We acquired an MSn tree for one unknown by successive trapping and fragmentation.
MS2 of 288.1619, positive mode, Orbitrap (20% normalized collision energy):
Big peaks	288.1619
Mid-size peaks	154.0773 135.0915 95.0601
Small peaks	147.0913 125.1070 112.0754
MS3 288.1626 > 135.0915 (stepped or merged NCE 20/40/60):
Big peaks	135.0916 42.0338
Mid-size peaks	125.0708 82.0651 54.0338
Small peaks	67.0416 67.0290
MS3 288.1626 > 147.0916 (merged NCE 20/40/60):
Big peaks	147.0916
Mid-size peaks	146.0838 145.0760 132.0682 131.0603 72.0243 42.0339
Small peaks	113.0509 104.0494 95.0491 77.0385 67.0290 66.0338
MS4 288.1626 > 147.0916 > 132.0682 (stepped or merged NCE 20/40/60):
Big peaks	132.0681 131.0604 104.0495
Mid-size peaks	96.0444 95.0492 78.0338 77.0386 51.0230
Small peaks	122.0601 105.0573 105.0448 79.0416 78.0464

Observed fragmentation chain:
C15H19FN5+ -(C7H8FN3)-> C8H11N2+
C15H19FN5+ -(C6H8FN3)-> C9H11N2+ -(CH3)-> C8H8N2+
adduct: [M+H]+
formula: C15H18FN5
smiles: Cc1cc(C)nc(C2CN(c3nc(C)nc(C)c3F)C2)n1
